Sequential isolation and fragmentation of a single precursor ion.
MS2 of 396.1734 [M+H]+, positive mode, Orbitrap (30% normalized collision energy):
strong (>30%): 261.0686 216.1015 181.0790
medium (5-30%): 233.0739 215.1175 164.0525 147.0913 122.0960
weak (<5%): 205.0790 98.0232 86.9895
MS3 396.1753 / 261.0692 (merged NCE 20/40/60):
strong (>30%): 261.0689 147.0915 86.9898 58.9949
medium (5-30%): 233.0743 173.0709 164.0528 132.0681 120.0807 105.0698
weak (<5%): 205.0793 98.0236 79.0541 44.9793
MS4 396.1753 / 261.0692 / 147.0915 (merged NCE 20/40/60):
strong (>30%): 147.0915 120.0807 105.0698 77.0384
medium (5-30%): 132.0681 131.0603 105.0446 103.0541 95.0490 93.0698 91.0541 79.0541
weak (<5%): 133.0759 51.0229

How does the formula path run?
C22H26N3O2S+, minus C9H13N gives C13H13N2O2S+, minus C4H2O2S gives C9H11N2+
- Which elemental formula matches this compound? C22H25N3O2S
- Structure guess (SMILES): Cc1cc(C)c(NC(=O)CC2SC(Nc3ccc(C)c(C)c3)=NC2=O)c(C)c1
